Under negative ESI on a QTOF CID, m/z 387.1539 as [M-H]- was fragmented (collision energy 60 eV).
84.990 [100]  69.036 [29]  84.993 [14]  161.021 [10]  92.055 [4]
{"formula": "C18H23F3N2O4", "fragments": "84.990 CF3O-; 69.036 C4H5O-", "groups": "urea, benzene ring, morpholine, trifluoromethyl", "smiles": "C1COCCC12CN(C(=O)NC(C)c1ccc(OC(F)(F)F)cc1)CCO2"}
